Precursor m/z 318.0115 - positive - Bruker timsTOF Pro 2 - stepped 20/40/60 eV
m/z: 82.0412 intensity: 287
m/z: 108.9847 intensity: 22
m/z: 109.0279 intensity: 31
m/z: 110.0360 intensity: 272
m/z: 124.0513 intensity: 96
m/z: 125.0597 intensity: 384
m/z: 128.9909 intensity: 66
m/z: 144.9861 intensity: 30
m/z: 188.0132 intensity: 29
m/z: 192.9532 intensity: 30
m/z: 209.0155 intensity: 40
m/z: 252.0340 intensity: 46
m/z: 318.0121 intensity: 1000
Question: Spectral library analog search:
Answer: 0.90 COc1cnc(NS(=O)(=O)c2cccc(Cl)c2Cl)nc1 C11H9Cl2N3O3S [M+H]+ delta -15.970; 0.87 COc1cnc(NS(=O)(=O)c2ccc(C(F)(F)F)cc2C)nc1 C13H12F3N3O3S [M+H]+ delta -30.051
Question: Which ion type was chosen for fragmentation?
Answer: [M+H]+
Question: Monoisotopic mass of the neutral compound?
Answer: 317.0037
Question: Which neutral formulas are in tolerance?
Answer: C11H9ClFN3O3S (+1.6 ppm), C12H2ClF2N7 (+4.4 ppm), C7H13FN3O4PS2 (-8.5 ppm); 79 CHNOPSFCl formulas within 10 ppm
Question: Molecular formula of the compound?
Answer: C11H9ClFN3O3S
Question: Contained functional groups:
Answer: methoxy, sulfonamide, benzene ring, pyrimidine, aryl fluoride, aryl chloride
Question: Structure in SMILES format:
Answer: COc1cnc(NS(=O)(=O)c2ccc(F)cc2Cl)nc1
